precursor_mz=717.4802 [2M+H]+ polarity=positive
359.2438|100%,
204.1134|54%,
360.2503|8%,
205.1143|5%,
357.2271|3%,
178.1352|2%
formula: C20H30N4O2
smiles: c1cc(N2CCCCC2)ncc1NC(=O)NCC1CCOC2(CCC2)C1
name: 3-({5-oxaspiro[3.5]nonan-8-yl}methyl)-1-[6-(piperidin-1-yl)pyridin-3-yl]urea
instrument: Bruker timsTOF Pro 2
collision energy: 60 eV
ccs: 279.6
